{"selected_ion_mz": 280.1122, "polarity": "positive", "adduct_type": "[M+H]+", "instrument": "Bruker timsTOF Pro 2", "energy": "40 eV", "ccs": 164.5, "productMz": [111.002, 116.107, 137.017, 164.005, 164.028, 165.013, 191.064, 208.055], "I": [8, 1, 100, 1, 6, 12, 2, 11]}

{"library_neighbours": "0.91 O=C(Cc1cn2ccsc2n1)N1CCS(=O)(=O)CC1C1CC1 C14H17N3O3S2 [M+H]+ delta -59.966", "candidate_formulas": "C11H11F2N7 (+1.9 ppm), C8H12F3N7O (-2.2 ppm), C13H17N3O2S (+2.8 ppm), C10H15F6NO (-3.1 ppm); 24 CHNOPSFCl formulas within 10 ppm", "formula": "C13H17N3O2S", "groups": "amide; morpholine; imidazole; thiazole", "smiles": "CC1(C)COCCN1C(=O)Cc1cn2ccsc2n1", "name": "1-(3,3-dimethylmorpholin-4-yl)-2-{imidazo[2,1-b][1,3]thiazol-6-yl}ethan-1-one"}
